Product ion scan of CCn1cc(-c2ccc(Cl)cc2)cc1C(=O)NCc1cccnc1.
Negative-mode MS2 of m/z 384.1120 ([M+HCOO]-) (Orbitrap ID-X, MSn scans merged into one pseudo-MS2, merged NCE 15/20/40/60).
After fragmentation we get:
44.9976,37 / 111.9958,4 / 176.0262,68 / 310.0742,10 <C17H13ClN3O-> / 315.9790,15 /
338.1061,100 <C19H17ClN3O->
